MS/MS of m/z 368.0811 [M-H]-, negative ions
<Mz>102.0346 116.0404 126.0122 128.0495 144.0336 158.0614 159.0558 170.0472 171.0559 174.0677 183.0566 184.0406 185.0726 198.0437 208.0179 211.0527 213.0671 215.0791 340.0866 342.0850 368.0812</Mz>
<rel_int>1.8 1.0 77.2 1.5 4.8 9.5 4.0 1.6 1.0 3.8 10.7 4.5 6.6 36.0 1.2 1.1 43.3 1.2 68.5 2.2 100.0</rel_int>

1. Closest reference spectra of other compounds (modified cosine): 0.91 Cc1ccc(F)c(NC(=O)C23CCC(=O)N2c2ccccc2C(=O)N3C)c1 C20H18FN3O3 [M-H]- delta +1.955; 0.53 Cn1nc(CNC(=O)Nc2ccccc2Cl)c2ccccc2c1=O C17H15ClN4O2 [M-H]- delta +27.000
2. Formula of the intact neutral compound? C19H16ClN3O3
3. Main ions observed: 340.0866 C18H15ClN3O2-; 213.0671 C12H9N2O2-; 126.0122 C6H5ClN-
4. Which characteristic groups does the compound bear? amide; lactam; benzene ring; aryl chloride
5. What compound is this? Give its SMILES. c1cccc2c1C(=O)N(C)C1(C(=O)Nc3ccc(Cl)cc3)CCC(=O)N21
6. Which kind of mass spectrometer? Bruker timsTOF Pro 2
7. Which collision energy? 20/40/60 eV combined
8. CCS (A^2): 183.0
